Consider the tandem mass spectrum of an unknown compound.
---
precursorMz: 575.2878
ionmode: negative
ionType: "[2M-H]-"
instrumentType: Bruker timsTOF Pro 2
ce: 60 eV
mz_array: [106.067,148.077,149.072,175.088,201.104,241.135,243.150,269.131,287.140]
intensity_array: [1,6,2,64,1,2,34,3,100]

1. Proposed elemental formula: C16H20N2O3
2. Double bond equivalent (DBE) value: 8
3. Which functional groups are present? carboxylic acid; amide; pyridine
4. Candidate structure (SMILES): CCc1cccc(C(=O)NC2CC3CC(C(=O)O)CC32)n1
